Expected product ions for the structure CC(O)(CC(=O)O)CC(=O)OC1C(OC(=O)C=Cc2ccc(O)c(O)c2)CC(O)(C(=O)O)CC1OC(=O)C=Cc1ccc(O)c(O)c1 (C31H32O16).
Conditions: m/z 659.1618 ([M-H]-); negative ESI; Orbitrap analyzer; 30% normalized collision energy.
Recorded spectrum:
masses = { 99.045, 135.045, 155.035, 161.046, 173.046, 179.035, 191.056, 233.066, 273.097, 335.078, 353.086, 395.097, 435.128, 497.128 };
heights = { 6, 2, 3, 82, 19, 18, 100, 20, 13, 53, 32, 5, 3, 9 };
